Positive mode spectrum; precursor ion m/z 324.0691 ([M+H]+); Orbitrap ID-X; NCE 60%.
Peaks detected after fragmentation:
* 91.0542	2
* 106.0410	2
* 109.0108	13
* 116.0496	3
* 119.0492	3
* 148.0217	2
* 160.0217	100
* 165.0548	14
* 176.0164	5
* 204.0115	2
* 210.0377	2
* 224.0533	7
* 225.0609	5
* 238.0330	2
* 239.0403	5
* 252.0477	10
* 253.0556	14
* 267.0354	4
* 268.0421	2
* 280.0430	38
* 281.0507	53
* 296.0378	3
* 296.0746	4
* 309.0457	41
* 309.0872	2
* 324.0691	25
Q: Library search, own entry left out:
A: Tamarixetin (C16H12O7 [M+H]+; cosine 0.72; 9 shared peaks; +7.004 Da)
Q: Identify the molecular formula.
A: C18H13NO3S
Q: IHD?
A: 13
Q: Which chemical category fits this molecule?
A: Organoheterocyclic compounds > Benzopyrans > 1-benzopyrans
Q: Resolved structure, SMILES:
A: CCc1cc2c(=O)c(-c3nc4ccccc4s3)coc2cc1O
